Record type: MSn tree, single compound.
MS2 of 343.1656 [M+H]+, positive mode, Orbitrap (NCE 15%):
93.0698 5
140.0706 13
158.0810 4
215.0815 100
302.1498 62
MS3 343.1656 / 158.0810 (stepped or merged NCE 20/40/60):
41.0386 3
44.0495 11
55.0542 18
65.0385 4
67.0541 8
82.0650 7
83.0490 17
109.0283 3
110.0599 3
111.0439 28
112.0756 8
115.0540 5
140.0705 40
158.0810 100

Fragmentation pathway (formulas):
C19H23N2O4+, minus C12H11NO gives C7H12NO3+
FORMULA: C19H22N2O4
SMILES: O=C(NC1(CCO)CCOCC1)c1noc2c1CCc1ccccc1-2
